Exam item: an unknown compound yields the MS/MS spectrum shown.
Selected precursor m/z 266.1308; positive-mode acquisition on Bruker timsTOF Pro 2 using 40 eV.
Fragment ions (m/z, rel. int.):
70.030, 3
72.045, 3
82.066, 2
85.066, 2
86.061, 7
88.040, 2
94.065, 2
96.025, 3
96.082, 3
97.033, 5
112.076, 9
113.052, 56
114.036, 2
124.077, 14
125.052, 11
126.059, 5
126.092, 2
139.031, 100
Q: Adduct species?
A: [M+H]+
Q: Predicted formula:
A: C13H16FN3O2
Q: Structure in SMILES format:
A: O=C(Nc1ccncc1F)N1CCOCC1C1CC1
